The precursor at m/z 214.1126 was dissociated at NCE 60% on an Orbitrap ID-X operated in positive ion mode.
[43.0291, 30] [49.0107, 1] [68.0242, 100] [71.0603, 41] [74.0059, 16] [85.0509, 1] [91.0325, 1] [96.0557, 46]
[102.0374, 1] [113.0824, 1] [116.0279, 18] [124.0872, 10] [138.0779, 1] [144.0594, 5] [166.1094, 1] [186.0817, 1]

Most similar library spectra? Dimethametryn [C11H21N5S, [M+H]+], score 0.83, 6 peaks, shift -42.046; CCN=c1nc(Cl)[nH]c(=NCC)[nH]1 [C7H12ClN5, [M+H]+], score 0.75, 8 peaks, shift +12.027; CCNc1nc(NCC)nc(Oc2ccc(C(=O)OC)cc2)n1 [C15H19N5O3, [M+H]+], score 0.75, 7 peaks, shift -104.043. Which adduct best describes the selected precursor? [M+H]+. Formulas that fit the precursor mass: C8H15N5S (+2.4 ppm), C5H16FN5OS (-3.0 ppm), C7H17ClFN3O (+4.2 ppm). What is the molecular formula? C8H15N5S. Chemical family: 1,3,5-triazines. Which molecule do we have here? Simetryn. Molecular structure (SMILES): CCNc1nc(NCC)nc(SC)n1.
